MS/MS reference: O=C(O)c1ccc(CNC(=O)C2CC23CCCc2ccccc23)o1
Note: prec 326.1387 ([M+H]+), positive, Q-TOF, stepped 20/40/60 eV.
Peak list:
125.0235;100(C6H5O3+) 185.0963;81(C13H13O+) 157.0650;41(C11H9O+) 79.0177;33(C5H3O+) 308.1281;33(C19H18NO3+) 97.0286;26(C5H5O2+) 326.1381;22(C19H20NO4+) 167.0857;16(C13H11+) 129.0697;13(C10H9+) 109.0285;12(C6H5O2+) 183.0805;9(C13H11O+) 141.0701;9(C11H9+)
Collision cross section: 173.8
